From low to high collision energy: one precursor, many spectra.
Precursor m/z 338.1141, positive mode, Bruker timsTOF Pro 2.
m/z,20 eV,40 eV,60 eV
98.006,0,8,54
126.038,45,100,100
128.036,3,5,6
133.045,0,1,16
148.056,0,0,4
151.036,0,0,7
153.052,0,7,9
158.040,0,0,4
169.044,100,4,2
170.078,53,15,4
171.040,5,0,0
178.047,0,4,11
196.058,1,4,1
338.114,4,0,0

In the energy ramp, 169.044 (C7H9N2OS+) starts as the base peak and 126.038 (C6H8NS+) ends as it.
Note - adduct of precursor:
[M+H]+
Give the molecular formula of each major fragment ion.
178.047 C10H6F2N+; 170.078 C9H10F2N+; 169.044 C7H9N2OS+; 133.045 C9H6F+; 126.038 C6H8NS+; 98.006 C4H4NS+
Assigned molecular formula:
C16H17F2N3OS
What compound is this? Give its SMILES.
CCC(NC(=O)N1CCc2c(F)ccc(F)c2C1)c1nccs1
Library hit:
5,8-difluoro-N-[1-(1,3-thiazol-2-yl)propyl]-1,2,3,4-tetrahydroisoquinoline-2-carboxamide
